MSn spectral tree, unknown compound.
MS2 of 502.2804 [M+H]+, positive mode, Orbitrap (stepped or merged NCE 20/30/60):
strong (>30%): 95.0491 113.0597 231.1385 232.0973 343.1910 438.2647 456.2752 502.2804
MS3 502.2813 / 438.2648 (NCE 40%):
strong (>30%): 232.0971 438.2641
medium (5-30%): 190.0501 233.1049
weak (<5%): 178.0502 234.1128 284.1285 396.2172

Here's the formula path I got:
C28H40NO7+, minus CH4O3 gives C27H36NO4+
FORMULA: C28H39NO7
SMILES: CC(C)C(C(=O)O)N1Cc2c(cc(O)c3c2OC2(C3)C(C)CCC3C(C)(C)C(O)C(O)CC32C)C1=O
